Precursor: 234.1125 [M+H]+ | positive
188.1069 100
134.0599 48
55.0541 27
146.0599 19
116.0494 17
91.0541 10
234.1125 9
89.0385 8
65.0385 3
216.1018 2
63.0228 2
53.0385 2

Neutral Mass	233.1052
Formula	C13H15NO3
Np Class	Alkaloids; Pseudoalkaloids
Smiles	N1(C(C(=O)O)C(C)C)Cc2ccccc2C1=O
Name	(2R)-3-methyl-2-(1-oxo-2,3-dihydro-1H-isoindol-2-yl)butanoic acid
Reported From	Hericium erinaceus
Instrument	Orbitrap ID-X, MSn scans merged into one pseudo-MS2
Collision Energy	merged NCE 15/20/40/60
